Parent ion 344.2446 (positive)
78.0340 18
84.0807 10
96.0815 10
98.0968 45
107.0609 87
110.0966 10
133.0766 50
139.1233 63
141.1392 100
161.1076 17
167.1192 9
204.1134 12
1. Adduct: [M+H]+
2. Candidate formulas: C19H29N5O (+0.3 ppm), C14H29F4N5 (+4.1 ppm), C16H33N5OS (-9.5 ppm); 12 CHNOPSFCl formulas within 10 ppm
3. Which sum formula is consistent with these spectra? C19H29N5O
4. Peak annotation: 141.1392 C8H17N2+; 139.1233 C8H15N2+; 107.0609 C6H7N2+
5. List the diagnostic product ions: 84.0807 = tetrahydropyridinium (piperidine type)
6. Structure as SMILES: O=C(NC1CCN(c2ccccn2)CC1)N1CCN2CCCCC2C1
7. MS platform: Bruker timsTOF Pro 2
8. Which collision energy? 60 eV
9. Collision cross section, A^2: 188.4
